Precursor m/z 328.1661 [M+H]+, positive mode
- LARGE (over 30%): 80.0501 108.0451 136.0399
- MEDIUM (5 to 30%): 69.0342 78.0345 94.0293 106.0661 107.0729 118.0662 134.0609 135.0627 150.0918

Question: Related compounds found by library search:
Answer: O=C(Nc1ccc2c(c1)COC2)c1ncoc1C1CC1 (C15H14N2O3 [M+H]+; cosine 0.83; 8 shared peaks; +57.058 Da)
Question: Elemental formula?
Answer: C18H21N3O3
Question: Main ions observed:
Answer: 136.0399 C7H6NO2+; 108.0451 C6H6NO+; 80.0501 C5H6N+
Question: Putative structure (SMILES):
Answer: COc1cccc(N2CCN(C(=O)c3ncoc3C3CC3)CC2)c1
Question: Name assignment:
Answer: 1-(5-cyclopropyl-1,3-oxazole-4-carbonyl)-4-(3-methoxyphenyl)piperazine
Question: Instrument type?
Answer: Bruker timsTOF Pro 2
Question: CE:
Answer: 60 eV
Question: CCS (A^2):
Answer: 184.4
